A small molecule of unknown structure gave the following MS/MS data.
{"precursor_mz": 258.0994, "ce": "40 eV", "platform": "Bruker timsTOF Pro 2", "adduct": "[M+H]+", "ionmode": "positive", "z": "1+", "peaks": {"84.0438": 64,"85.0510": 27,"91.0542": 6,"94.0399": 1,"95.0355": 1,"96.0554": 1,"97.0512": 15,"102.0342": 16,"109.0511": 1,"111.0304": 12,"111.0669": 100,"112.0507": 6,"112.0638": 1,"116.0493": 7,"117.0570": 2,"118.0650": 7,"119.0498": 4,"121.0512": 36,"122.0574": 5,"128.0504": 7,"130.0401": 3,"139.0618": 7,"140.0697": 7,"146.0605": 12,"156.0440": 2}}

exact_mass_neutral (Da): 257.0913
Report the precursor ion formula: C12H12N5O2+
MS2 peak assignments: 121.0512 C5H5N4+; 111.0669 C4H7N4+; 102.0342 C7H4N+
What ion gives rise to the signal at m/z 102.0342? C7H4N+
Loss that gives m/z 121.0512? C7H7NO2
Write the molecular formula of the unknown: C12H11N5O2
Determine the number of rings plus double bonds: 10
Key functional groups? amide; nitrile; benzene ring
Candidate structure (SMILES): CC(Oc1ccc(C#N)cc1)C(=O)Nc1nnc[nH]1
What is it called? 2-(4-cyanophenoxy)-N-(4H-1,2,4-triazol-3-yl)propanamide
